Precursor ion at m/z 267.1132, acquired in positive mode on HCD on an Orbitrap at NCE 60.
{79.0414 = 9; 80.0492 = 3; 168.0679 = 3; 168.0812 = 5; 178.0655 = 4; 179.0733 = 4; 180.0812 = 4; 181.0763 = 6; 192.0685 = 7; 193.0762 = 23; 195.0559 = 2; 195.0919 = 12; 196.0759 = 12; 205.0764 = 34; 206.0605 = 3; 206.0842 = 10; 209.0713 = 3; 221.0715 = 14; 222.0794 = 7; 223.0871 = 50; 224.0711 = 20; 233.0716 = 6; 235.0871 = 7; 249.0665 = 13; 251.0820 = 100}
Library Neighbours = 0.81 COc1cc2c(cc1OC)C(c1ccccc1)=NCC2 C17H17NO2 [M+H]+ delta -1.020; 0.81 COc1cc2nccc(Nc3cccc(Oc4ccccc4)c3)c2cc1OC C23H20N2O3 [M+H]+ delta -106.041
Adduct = [M+H]+
Formula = C16H14N2O2
Fragments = 251.0820 C15H11N2O2+, 223.0871 C14H11N2O+, 205.0764 C14H9N2+
Groups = methoxy; nitrile; benzene ring; pyridine
Smiles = COc1ccc(C=C(C#N)c2cccnc2)cc1OC
